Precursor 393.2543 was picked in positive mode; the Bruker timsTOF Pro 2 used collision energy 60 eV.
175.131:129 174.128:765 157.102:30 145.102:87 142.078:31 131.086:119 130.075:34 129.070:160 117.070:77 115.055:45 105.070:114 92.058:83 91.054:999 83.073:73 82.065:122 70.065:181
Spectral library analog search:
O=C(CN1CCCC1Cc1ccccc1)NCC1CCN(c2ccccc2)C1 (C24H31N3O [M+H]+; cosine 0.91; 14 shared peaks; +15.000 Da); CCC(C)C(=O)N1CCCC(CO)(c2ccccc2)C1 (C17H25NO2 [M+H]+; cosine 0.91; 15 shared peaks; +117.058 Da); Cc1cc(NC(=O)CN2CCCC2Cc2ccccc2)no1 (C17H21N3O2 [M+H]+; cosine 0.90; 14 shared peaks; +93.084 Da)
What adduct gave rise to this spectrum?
[M+H]+
Possible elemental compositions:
C25H32N2O2 (+1.6 ppm), C23H37O3P (-2.6 ppm), C20H32F4N2O (+5.0 ppm); 36 CHNOPSFCl formulas within 10 ppm
Formula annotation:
C25H32N2O2
Structure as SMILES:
O=C(CN1CCCC1Cc1ccccc1)NCC1(c2ccccc2)CCOCC1
